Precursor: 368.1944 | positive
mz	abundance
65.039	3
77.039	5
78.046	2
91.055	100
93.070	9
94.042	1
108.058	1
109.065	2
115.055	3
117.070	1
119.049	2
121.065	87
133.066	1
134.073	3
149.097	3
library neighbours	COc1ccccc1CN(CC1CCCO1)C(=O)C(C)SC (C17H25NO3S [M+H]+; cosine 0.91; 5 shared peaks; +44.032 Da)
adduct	[M+H]+
formula	C19H24F3N3O
fragments	149.097 C10H13O+; 121.065 C8H9O+; 115.055 C9H7+; 91.055 C7H7+; 77.039 C6H5+
diagnostic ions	91.055 = benzyl/tropylium; 77.039 = phenyl
smiles	COc1ccccc1CC(C)NCC1CCc2nc(C(F)(F)F)cn2C1
name	[1-(2-methoxyphenyl)propan-2-yl]({[2-(trifluoromethyl)-5H,6H,7H,8H-imidazo[1,2-a]pyridin-6-yl]methyl})amine
instrument	Bruker timsTOF Pro 2
collision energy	60 eV
ccs	176.9
